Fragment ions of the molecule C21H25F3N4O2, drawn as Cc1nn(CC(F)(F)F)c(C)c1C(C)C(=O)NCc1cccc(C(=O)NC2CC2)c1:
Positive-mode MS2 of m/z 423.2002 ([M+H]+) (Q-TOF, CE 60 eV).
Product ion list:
1) {91.055, 10}
2) {109.045, 3}
3) {119.050, 27}
4) {122.084, 2}
5) {124.037, 5}
6) {134.061, 3}
7) {135.092, 6}
8) {137.108, 2}
9) {145.068, 3}
10) {150.054, 2}
11) {165.082, 3}
12) {185.089, 5}
13) {203.080, 10}
14) {205.095, 100}
Collision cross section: 191.8
